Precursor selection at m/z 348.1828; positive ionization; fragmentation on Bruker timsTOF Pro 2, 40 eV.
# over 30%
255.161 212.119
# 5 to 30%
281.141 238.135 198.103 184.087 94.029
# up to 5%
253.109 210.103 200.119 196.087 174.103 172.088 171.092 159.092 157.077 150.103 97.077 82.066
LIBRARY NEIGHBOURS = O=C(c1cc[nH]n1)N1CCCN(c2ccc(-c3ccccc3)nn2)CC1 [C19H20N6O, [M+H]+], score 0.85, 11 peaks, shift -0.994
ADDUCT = [M+H]+
FORMULA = C20H21N5O
RDBE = 13
SMILES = O=C(c1ccc[nH]1)N1CCCN(c2ccc(-c3ccccc3)nn2)CC1
